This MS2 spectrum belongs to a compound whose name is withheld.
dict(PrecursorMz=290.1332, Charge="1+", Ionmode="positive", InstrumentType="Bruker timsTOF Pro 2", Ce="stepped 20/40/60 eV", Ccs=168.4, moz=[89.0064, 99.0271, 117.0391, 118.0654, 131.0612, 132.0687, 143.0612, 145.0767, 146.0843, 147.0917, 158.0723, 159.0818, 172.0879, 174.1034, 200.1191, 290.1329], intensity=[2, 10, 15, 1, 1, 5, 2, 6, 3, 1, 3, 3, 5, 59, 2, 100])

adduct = [M+H]+
neutral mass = 289.1249
precursor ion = C15H20N3OS+
fragments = 174.1034 C10H12N3+, 172.0879 C10H10N3+, 158.0723 C9H8N3+, 145.0767 C9H9N2+, 99.0271 C5H7S+
formula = C15H19N3OS
rdbe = 8
groups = aniline nitrogen, benzene ring, pyrimidine
smiles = Cc1cccc2ncnc(N(C)C3CCS(=O)CC3)c12
